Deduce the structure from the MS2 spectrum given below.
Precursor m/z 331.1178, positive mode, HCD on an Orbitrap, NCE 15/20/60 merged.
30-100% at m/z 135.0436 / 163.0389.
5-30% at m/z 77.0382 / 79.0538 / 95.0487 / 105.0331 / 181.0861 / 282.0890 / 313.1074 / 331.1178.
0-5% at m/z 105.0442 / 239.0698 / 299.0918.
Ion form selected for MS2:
[M+H-H2O]+
Based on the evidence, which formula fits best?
C18H20O7
Report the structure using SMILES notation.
COc1cc(C(O)c2cc3c(cc2CO)OCO3)cc(OC)c1OC
